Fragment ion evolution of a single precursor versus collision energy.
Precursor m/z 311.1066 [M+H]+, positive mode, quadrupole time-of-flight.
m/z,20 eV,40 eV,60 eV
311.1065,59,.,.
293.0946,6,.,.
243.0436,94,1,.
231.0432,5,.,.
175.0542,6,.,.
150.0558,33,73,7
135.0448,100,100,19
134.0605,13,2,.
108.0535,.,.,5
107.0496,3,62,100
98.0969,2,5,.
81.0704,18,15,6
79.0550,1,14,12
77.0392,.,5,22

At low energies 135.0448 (C8H7O2+) dominates the spectrum; 107.0496 (C7H7O+) does so at high energies.
- Assign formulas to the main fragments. 243.0436 C9H11N2O4S+; 150.0558 C8H8NO2+; 135.0448 C8H7O2+; 134.0605 C8H8NO+; 107.0496 C7H7O+; 81.0704 C6H9+; 79.0550 C6H7+; 77.0392 C6H5+
- Give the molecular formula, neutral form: C14H18N2O4S
- Resolved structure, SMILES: O=C(O)c1ccc(CNS(=O)(=O)N2CC3CCC2C3)cc1
